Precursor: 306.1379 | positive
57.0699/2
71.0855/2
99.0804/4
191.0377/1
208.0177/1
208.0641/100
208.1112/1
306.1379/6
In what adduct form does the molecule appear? [M+H]+
Formula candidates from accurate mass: C13H23NO5S (+3.0 ppm), C9H22F2N3O4P (-3.2 ppm), C10H22ClF2N3O3 (-3.8 ppm); 14 CHNOPSFCl formulas within 5 ppm
Formula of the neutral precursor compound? C13H23NO5S
Calculated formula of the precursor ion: C13H24NO5S+
Which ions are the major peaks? 208.0641 C7H14NO4S+, 99.0804 C6H11O+
Which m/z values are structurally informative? 57.0699 = butyl cation
Write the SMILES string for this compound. O(C)C(=O)C1(CNC(=O)CC(C)(C)C)CC1S(C)(=O)=O
Which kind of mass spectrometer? Orbitrap ID-X
CE: 20% (normalized)
